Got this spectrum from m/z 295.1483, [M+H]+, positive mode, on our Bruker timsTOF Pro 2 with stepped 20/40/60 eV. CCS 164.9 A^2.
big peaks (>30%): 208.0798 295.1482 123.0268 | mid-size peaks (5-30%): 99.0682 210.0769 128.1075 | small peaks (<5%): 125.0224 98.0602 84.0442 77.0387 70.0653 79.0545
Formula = C15H22N2O2S
Smiles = CC(CNC(=O)CSc1ccccc1)N1CCOCC1
